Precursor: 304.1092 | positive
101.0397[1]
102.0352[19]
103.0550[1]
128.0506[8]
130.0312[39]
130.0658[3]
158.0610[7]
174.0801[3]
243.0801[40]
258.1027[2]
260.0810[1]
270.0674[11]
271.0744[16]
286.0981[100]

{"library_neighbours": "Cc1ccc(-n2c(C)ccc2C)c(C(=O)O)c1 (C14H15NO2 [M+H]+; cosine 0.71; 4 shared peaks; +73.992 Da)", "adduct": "[M+H]+", "formula": "C18H13N3O2", "smiles": "COc1ccnc2c(NC(=O)c3ccc(C#N)cc3)cccc12", "instrument": "Bruker timsTOF Pro 2", "collision_energy": "40 eV"}
